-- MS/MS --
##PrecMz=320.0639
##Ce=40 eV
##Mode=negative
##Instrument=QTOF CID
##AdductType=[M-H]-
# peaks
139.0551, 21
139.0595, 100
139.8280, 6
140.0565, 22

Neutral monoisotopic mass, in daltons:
321.0705
Fragment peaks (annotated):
139.0595 C8H11S-
Give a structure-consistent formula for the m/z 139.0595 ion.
C8H11S-
From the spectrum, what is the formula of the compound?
C12H19NO5S2
Which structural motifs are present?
carboxylic acid, alcohol, sulfonamide, thiophene
Which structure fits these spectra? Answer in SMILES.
CC(O)C(NS(=O)(=O)c1ccc(C(C)(C)C)s1)C(=O)O
